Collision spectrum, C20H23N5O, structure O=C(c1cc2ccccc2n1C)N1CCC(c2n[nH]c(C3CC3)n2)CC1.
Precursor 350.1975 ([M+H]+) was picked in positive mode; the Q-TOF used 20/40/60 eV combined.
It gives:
# STRONG (> 30 %)
219.1249 [C11H15N4O+]	158.0609 [C10H8NO+]	89.0386
# MEDIUM (5–30 %)
350.1979 [C20H24N5O+]	176.1190 [C10H14N3+]	130.0657 [C9H8N+]
Ion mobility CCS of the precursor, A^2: 186.1
